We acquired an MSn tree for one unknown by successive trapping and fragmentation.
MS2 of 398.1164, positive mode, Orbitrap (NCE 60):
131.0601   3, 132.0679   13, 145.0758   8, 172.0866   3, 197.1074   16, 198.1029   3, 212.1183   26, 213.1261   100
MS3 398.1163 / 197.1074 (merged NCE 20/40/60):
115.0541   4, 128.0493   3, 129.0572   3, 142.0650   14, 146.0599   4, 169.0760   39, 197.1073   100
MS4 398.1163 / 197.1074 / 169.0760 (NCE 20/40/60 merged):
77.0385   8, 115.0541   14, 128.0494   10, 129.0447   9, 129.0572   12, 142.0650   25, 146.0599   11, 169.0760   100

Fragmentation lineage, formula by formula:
C20H20N3O4S+, minus C7H7NO4S gives C13H13N2+, minus C2H4 gives C11H9N2+
Adduct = [M+H]+
Formula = C20H19N3O4S
Smiles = O=S(=O)(Nc1ccccc1-c1cn2c(n1)CCCC2)c1ccc2c(c1)OCO2
